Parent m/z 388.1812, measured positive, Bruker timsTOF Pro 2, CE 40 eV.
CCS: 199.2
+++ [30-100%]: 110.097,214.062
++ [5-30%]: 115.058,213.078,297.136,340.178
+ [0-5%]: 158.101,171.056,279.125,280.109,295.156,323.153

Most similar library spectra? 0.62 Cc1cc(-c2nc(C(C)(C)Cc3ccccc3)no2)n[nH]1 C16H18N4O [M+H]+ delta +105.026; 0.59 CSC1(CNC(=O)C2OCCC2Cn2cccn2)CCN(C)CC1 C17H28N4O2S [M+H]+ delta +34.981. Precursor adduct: [M+H]+. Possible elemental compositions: C15H33NO6S2 (-2.6 ppm), C19H25N5O2S (+2.7 ppm), C18H27ClFN3O3 (+3.7 ppm), C18H29NO6S (+6.1 ppm); 80 CHNOPSFCl formulas within 10 ppm. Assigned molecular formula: C19H25N5O2S. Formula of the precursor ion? C19H26N5O2S+. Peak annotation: 340.178 C18H22N5O2+, 297.136 C16H17N4O2+, 279.125 C16H15N4O+, 214.062 C11H8N3O2+, 213.078 C11H9N4O+, 158.101 C8H16NS+, 115.058 C6H11S+, 110.097 C7H12N+. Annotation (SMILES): CSC1(CNC(=O)c2cc(C(N)=O)n(-c3ccccc3)n2)CCN(C)CC1. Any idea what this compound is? N3-{[1-methyl-4-(methylsulfanyl)piperidin-4-yl]methyl}-1-phenyl-1H-pyrazole-3,5-dicarboxamide.
